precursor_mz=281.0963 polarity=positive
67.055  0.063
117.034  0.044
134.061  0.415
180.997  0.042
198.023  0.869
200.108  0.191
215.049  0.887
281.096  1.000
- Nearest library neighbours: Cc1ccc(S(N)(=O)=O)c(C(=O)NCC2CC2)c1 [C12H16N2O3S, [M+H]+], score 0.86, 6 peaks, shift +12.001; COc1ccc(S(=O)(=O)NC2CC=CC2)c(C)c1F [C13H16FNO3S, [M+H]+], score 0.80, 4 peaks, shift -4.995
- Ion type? [M+H]+
- Possible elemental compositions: C10H14F6O2 (-2.8 ppm), C13H16N2O3S (+3.1 ppm), C9H15F2N4O2P (-3.7 ppm), C10H14F2N2O5 (+6.9 ppm), C15H14F2O3 (-7.4 ppm); 35 CHNOPSFCl formulas within 10 ppm
- Which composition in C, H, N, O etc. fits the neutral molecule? C13H16N2O3S
- double_bond_equivalents: 7
- Translate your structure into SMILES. Cc1ccc(S(N)(=O)=O)c(C(=O)NC2CC=CC2)c1
- Which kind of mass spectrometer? Bruker timsTOF Pro 2
- Energy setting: 20 eV
- Collision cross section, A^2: 167.7
